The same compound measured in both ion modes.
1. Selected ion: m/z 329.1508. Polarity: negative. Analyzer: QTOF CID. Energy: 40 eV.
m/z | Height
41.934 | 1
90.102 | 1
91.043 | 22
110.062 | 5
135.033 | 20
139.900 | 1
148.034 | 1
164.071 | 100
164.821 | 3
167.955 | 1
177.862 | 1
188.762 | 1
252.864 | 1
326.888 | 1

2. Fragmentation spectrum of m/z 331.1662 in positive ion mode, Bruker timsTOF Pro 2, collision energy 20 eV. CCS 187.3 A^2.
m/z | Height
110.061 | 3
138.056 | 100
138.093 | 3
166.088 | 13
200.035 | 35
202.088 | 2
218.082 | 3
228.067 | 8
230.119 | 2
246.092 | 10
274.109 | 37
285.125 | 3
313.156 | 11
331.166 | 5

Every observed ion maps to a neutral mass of 330.1581 from 329.1508 as [M-H]-; 330.1589 from 331.1662 as [M+H]+.
FORMULA: C18H22N2O4
FRAGMENTS: from the [M-H]- precursor, 164.071 C9H10NO2-, 135.033 C7H5NO2-, 110.062 C6H8NO-, 91.043 C6H5N-
SMILES: CCOC(=O)c1cccc(NC(=O)C2(C(=O)NC3CC3)CCC2)c1
